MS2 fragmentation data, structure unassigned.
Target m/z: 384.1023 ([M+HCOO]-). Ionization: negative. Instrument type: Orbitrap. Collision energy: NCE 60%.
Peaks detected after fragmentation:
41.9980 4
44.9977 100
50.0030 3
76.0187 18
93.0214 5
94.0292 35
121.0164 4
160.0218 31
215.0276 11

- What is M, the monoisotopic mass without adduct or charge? 339.1041
- Precursor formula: C19H18N3O4S-
- Assign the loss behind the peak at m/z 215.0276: C8H11NO3
- Identify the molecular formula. C18H17N3O2S
- Which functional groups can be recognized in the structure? amide; pyridine; thiophene
- Suggested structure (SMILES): CCOc1ccc(C(=O)NCc2cncc(-c3cccs3)c2)cn1
